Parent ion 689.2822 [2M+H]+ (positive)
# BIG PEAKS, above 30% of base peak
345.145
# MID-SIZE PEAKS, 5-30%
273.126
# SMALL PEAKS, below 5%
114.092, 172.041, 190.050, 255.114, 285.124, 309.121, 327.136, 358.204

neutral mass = 344.1372
formula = C18H20N2O5
smiles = O=C(O)CCN(CC1CCCO1)C(=O)c1cc2ccccc2c(=O)[nH]1
instrument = Bruker timsTOF Pro 2
collision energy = 40 eV
ccs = 257.2
